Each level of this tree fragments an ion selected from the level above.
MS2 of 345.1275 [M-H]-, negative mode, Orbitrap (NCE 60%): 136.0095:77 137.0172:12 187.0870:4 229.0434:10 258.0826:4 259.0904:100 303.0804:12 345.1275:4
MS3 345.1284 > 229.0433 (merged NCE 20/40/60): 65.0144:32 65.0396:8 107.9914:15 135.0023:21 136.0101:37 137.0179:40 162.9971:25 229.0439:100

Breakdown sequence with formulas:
C18H21N2O3S- -(C6H12O2)-> C12H9N2OS-
Give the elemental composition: C18H22N2O3S. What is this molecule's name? isopropyl 5-[(bicyclo[2.2.1]hept-2-ylcarbonyl)amino]-4-cyano-3-methyl-2-thiophenecarboxylate. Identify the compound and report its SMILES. Cc1c(C(=O)OC(C)C)sc(NC(=O)C2CC3CCC2C3)c1C#N.
